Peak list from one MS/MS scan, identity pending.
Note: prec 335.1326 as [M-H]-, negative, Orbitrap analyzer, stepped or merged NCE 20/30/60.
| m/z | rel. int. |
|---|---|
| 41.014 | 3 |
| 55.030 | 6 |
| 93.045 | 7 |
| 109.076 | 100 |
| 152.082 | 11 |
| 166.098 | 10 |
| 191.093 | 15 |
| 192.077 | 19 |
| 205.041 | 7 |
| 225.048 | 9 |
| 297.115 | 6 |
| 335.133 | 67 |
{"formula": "C16H18F2N4O2", "groups": "amide; benzene ring; pyrimidine; aryl fluoride", "smiles": "CCc1nc(N)n(CC(=O)NCc2ccc(F)cc2F)c(=O)c1C"}
